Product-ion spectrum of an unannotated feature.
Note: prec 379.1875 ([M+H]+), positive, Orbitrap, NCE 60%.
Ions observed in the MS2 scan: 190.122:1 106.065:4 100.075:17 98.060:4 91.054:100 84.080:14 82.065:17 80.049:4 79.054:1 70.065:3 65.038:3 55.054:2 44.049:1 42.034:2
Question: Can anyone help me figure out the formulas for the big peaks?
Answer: 100.075 C5H10NO+; 91.054 C7H7+; 82.065 C5H8N+
Question: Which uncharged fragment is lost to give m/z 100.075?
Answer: C15H13N5O
Question: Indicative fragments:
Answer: 91.054 = benzyl/tropylium; 70.065 = pyrrolinium (proline/pyrrolidine immonium)
Question: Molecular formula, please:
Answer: C20H22N6O2
Question: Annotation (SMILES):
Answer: O=C(CN1CCC(OCc2ccccc2)C1)Nc1cccc(-c2nn[nH]n2)c1
